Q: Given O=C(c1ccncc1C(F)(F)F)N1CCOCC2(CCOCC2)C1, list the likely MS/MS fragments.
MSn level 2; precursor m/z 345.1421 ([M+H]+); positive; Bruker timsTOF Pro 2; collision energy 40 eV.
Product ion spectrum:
(148.037 100)(C6H5F3N+) (174.016 26)(C7H3F3NO+) (218.043 16)(C9H7F3NO2+) (151.030 12)(C7H4FN2O+) (81.070 9)(C6H9+)
(79.054 9)(C6H7+) (170.118 6)(C9H16NO2+) (247.068 6)(C13H9F2N2O+) (131.024 5)(C7H3N2O+) (345.141 5)(C16H20F3N2O3+)
(217.059 5)(C9H8F3N2O+) (146.022 5)(C6H3F3N+) (197.052 4)(C9H7F2N2O+) (93.070 3)(C7H9+) (111.081 3)(C7H11O+)
(91.054 2)(C7H7+)
Ion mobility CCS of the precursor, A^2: 174.9
